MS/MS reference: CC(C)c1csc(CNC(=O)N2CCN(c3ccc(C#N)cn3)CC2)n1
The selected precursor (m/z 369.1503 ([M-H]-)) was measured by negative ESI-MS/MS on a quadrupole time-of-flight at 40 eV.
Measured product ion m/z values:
tall [30-100%] at m/z 187.099 [C10H11N4-],118.041 [C6H4N3-].
medium [5-30%] at m/z 131.050,126.038 [C6H8NS-].
short [0-5%] at m/z 117.048.
Ion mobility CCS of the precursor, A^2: 201.6
